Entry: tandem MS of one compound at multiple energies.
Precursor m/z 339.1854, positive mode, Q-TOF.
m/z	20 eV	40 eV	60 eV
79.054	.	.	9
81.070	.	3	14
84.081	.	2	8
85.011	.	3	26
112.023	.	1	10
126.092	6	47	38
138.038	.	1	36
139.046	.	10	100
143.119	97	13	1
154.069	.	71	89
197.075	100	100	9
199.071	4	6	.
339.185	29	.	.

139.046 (C7H9NS+) becomes the base peak at high energy, while 197.075 (C9H13N2OS+) holds that role at low energy.
Adduct	[M+H]+
Formula	C16H26N4O2S
Smiles	CC(C)c1nc(CCNC(=O)N2CCCC(CC(N)=O)C2)cs1
